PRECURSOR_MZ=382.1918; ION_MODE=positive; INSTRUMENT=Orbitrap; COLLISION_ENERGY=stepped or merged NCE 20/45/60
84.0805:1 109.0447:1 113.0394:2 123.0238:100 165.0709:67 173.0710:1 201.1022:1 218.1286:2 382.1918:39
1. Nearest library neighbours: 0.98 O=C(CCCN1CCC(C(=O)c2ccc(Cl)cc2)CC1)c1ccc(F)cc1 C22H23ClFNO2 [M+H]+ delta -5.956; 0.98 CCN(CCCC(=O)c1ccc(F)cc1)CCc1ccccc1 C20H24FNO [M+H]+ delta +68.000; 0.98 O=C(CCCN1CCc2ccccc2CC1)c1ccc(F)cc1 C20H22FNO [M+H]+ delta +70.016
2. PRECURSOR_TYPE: [M+H]+
3. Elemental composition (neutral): C22H24FN3O2
4. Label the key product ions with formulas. 165.0709 C10H10FO+; 123.0238 C7H4FO+
5. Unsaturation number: 12
6. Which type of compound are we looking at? Organic oxygen compounds > Organooxygen compounds > Carbonyl compounds
7. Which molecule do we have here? Benperidol
8. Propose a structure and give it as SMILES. O=C(CCCN1CCC(n2c(=O)[nH]c3ccccc32)CC1)c1ccc(F)cc1
